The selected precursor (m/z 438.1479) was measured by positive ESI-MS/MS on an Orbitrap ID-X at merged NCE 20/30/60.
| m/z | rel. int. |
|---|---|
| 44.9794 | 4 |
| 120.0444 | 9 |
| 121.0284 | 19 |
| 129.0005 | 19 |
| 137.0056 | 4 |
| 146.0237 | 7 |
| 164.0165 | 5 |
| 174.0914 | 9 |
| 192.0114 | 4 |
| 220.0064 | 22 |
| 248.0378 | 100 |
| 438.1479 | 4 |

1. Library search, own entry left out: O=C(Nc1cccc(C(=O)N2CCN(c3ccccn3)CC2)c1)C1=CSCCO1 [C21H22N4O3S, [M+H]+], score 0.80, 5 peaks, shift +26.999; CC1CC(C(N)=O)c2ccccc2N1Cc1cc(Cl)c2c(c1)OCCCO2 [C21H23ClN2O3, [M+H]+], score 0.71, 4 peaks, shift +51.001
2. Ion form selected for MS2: [M+H]+
3. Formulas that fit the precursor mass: C21H25F2N3OS2 (-0.2 ppm), C23H23N3O4S (-0.7 ppm), C23H29ClFNS2 (-1.8 ppm), C17H34Cl2FNO2S2 (+3.2 ppm), C14H23F4N3O8 (-3.4 ppm); 109 CHNOPSFCl formulas within 5 ppm
4. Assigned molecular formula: C23H23N3O4S
5. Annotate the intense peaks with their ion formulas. 248.0378 C12H10NO3S+, 220.0064 C10H6NO3S+, 129.0005 C5H5O2S+
6. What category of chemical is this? Benzenoids / Benzene and substituted derivatives
7. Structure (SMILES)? COc1ccc2[nH]cc(CCNC(=O)c3ccc(NC(=O)C4=CSCCO4)cc3)c2c1
8. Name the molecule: N-(4-{[2-(5-METHOXY-1H-INDOL-3-YL)ETHYL]CARBAMOYL}PHENYL)-5,6-DIHYDRO-1,4-OXATHIINE-2-CARBOXAMIDE
